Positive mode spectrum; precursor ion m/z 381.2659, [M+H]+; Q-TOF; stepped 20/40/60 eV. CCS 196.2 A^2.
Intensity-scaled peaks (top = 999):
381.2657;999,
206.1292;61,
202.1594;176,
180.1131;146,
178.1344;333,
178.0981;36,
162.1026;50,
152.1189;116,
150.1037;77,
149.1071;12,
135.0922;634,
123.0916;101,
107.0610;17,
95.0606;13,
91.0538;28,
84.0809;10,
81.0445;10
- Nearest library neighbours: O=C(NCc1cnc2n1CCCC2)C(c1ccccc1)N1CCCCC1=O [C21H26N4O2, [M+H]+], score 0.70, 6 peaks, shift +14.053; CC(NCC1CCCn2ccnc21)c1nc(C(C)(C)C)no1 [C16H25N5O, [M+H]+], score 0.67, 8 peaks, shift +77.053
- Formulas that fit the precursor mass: C23H32N4O (+2.7 ppm), C17H34F2N4O3 (-3.3 ppm), C15H36N6O3S (+4.4 ppm), C18H38FN2O3P (-4.7 ppm), C18H32F4N4 (+6.1 ppm); 28 CHNOPSFCl formulas within 10 ppm
- Based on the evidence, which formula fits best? C23H32N4O
- What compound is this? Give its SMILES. N(Cc1cnc2n1CCCC2)C(=O)C(C)N1CCC(Cc2ccccc2)CC1
- So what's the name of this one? 2-(4-benzylpiperidin-1-yl)-N-({5H,6H,7H,8H-imidazo[1,2-a]pyridin-3-yl}methyl)propanamide
